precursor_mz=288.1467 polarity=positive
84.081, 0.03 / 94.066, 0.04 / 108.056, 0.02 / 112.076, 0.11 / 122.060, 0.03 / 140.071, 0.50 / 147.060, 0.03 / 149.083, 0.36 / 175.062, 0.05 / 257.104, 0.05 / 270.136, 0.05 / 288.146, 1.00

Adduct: [M+H]+
Determine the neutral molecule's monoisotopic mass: 287.1382
Formula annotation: C14H17N5O2
Annotation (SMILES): Cc1n[nH]c2ncc(NC(=O)C3CCN(C)C(=O)C3)cc12
Annotated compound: 1-methyl-N-{3-methyl-1H-pyrazolo[3,4-b]pyridin-5-yl}-2-oxopiperidine-4-carboxamide
MS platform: Bruker timsTOF Pro 2
Energy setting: stepped 20/40/60 eV
CCS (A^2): 170.4
